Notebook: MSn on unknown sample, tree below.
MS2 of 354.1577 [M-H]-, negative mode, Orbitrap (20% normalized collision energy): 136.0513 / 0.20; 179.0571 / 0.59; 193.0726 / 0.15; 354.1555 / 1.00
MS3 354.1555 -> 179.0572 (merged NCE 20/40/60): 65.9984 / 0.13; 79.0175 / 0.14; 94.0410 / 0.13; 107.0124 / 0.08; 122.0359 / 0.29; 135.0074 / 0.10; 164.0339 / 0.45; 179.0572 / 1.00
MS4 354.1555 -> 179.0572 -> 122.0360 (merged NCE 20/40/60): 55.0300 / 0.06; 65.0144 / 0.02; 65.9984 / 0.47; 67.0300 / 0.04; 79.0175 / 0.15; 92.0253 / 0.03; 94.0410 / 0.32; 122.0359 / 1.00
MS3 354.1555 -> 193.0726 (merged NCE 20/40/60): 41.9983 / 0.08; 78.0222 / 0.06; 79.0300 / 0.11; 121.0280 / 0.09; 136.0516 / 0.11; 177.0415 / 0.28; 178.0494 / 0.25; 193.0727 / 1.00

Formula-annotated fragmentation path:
C18H20N5O3- -(C11H13NO)-> C7H7N4O2- -(C2H3NO)-> C5H4N3O-
C18H20N5O3- -(C10H11NO)-> C8H9N4O2-
Question: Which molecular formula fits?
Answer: C18H21N5O3
Question: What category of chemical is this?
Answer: Imidazopyrimidines / Purines and purine derivatives
Question: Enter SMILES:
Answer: CC(C)c1ccc(NC(=O)Cn2cnc3c2c(=O)n(C)c(=O)n3C)cc1
